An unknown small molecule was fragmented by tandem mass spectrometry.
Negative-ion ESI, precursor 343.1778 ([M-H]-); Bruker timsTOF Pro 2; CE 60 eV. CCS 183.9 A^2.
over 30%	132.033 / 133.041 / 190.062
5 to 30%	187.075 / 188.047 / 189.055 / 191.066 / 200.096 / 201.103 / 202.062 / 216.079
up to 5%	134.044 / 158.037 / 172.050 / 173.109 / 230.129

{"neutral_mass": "344.1848", "precursor_ion": "C18H23N4O3-", "fragments": "190.062 C9H8N3O2-, 133.041 C7H5N2O-, 132.033 C7H4N2O-", "formula": "C18H24N4O3", "rdbe": "9", "groups": "amide, benzene ring, imidazole", "smiles": "CNC(=O)CCN(C)C(=O)c1ccc2c(c1)[nH]c(=O)n2C1CCCC1"}
